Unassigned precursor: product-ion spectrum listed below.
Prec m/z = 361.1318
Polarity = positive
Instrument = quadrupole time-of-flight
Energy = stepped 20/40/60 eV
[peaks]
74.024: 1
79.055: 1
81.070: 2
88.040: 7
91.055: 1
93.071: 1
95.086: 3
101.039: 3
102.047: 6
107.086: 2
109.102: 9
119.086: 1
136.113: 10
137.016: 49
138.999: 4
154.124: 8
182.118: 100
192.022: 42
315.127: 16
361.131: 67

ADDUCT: [M+H]+
NEUTRAL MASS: 360.1241
PRECURSOR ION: C19H22ClN2O3+
FRAGMENTS: 315.127 C18H20ClN2O+; 192.022 C10H7ClNO+; 182.118 C10H16NO2+; 136.113 C9H14N+; 109.102 C8H13+
FORMULA: C19H21ClN2O3
GROUPS: carboxylic acid; tertiary amine; benzene ring; pyrrolidine; aryl chloride
SMILES: O=C(O)C1CC2CCCCC2N1Cc1ncc(-c2cccc(Cl)c2)o1
